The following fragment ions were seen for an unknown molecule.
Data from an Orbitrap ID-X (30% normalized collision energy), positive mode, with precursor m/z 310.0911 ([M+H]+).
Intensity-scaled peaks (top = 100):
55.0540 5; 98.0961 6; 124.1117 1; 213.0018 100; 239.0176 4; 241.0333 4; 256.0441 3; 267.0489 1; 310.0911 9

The [M+H]+ assignment implies a neutral mass of 310.0911 - 1.0073 = 309.0838 Da.
Elemental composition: C14H20BrN3, -0.8 ppm, RDBE 6.
Interpreting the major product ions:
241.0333 C10H14BrN2+, loss of C4H7N
239.0176 C10H12BrN2+, loss of C4H9N
213.0018 C8H10BrN2+, loss of C6H11N
98.0961 C6H12N+, loss of C8H9BrN2
55.0540 C4H7+, loss of C10H14BrN3
Q: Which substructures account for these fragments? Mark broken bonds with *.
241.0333 *CCN(CC*)c1ccc(Br)c(C)n1
239.0176 *CCN(CC*)c1ccc(Br)c(C)n1
55.0540 *CC1CC1
The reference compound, C1(CN2CCN(c3ccc(Br)c(C)n3)CC2)CC1, has the formula C14H20BrN3.
